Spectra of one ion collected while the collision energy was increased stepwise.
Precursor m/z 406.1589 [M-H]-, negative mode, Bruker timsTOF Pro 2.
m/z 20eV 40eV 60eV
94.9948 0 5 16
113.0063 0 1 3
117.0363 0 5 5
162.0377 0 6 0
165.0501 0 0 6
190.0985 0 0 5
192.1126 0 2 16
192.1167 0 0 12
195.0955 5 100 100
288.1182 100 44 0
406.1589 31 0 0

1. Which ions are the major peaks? 288.1182 C15H18N3OS-, 192.1126 C10H14N3O-, 94.9948 C5H3S-
2. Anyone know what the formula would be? C23H25N3O2S
3. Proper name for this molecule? N-[1-(2-phenylacetyl)piperidin-3-yl]-1-[(thiophen-2-yl)methyl]-1H-pyrrole-2-carboxamide
4. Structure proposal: O=C(NC1CCCN(C(=O)Cc2ccccc2)C1)c1cccn1Cc1cccs1
